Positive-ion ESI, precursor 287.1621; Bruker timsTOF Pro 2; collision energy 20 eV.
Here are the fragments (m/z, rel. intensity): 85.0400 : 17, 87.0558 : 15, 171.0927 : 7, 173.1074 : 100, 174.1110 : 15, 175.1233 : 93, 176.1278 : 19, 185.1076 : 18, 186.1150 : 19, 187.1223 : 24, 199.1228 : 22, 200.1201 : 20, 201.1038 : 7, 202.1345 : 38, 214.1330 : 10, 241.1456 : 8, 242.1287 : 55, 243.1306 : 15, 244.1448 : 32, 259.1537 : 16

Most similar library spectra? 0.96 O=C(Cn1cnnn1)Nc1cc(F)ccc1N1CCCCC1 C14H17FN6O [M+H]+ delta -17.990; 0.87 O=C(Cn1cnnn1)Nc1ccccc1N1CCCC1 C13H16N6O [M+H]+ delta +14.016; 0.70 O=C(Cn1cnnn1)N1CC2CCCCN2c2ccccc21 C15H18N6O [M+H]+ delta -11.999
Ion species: [M+H]+
Give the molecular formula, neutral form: C14H18N6O
Which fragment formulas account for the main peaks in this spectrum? 201.1038 C12H13N2O+, 199.1228 C13H15N2+, 187.1223 C12H15N2+, 186.1150 C12H14N2+, 185.1076 C12H13N2+, 175.1233 C11H15N2+, 173.1074 C11H13N2+, 171.0927 C11H11N2+
Functional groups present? amide; aniline nitrogen; benzene ring; piperidine
Proposed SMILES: O=C(Cn1cnnn1)Nc1ccccc1N1CCCCC1
